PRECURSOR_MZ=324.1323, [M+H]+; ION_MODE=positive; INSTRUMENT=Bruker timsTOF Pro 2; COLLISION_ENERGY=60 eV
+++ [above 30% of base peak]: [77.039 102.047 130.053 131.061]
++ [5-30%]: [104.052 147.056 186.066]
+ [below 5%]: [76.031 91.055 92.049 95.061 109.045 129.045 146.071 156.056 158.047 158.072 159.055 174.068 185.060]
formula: C16H16F3N3O
smiles: O=C(NCC1(C(F)(F)F)CCCC1)c1cnnc2ccccc12
